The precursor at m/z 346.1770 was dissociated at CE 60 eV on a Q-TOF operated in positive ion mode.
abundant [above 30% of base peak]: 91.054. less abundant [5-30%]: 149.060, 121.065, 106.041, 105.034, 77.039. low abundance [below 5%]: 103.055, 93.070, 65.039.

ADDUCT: [M+H]+
FORMULA: C18H23N3O4
GROUPS: amide; methoxy; benzene ring; morpholine
SMILES: COc1cc(C(=O)N2CCOCC2c2noc(C(C)C)n2)ccc1C
